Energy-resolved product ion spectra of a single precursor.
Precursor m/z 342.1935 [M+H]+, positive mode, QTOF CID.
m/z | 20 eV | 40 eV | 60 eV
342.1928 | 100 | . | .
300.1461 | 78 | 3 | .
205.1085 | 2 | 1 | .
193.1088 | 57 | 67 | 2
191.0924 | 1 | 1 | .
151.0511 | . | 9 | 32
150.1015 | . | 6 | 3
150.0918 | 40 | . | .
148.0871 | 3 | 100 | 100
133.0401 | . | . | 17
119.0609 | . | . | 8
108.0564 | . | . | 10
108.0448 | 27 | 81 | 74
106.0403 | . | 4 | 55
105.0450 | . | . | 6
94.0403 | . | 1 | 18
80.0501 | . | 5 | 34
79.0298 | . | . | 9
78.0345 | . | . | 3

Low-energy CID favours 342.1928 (C18H24N5O2+), whereas high-energy CID favours 148.0871 (C8H10N3+).
1. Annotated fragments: 300.1461 C15H18N5O2+; 193.1088 C9H13N4O+; 151.0511 C7H7N2O2+; 150.0918 C9H12NO+; 148.0871 C8H10N3+; 133.0401 C7H5N2O+; 108.0448 C6H6NO+; 106.0403 C5H4N3+
2. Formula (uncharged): C18H23N5O2
3. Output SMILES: CCCOc1ccc(CNC(=O)c2ccnc(N3CCCC3)n2)cn1
